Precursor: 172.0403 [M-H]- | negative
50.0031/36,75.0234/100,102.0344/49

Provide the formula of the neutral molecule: C10H7NO2. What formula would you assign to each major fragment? 75.0234 C6H3-; 50.0031 C3N-. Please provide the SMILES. N#CC1Cc2cccc(C(=O)O)c21. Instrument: Orbitrap ID-X. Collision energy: NCE 60.
